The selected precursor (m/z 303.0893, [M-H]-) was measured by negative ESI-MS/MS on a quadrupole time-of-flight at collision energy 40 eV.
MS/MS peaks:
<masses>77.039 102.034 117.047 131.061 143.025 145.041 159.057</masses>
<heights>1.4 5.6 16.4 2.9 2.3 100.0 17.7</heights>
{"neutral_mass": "304.0960", "precursor_ion": "C17H11N4O2-", "fragments": "159.057 C9H7N2O-, 145.041 C8H5N2O-, 117.047 C7H5N2-, 102.034 C7H4N-", "formula": "C17H12N4O2", "rdbe": "14", "groups": "amide, nitrile, benzene ring, pyrimidine", "smiles": "N#Cc1ccccc1NC(=O)Cn1cnc2ccccc2c1=O"}
